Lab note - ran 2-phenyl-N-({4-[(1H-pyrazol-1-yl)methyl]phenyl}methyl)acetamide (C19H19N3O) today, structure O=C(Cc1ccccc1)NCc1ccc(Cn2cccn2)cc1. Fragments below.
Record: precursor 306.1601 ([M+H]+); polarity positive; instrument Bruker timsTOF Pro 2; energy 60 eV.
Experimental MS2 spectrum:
{(77.0399,16) C6H5+, (91.0553,100) C7H7+, (93.0712,21) C7H9+, (103.0551,4) C8H7+, (119.0736,3) C8H9N+, (120.0817,10) C8H10N+}
CCS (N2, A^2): 169.1
